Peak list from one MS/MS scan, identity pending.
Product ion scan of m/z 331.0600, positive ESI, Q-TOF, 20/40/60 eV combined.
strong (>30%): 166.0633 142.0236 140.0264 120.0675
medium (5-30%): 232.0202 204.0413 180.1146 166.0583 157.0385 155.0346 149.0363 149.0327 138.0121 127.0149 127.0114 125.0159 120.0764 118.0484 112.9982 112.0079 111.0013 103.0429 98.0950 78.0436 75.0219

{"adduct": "[M+H]+", "formula": "C15H11ClN4O3", "smiles": "O=[N+]([O-])c1cccc(-c2noc(CNc3ccc(Cl)cc3)n2)c1"}
